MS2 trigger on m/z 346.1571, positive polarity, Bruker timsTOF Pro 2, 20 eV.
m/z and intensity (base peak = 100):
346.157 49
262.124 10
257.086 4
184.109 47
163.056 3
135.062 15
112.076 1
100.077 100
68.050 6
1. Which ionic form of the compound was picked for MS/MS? [M+H]+
2. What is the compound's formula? C18H20FN3O3
3. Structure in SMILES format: COC1CC(c2nc(C)no2)N(C(=O)CC=Cc2cccc(F)c2)C1
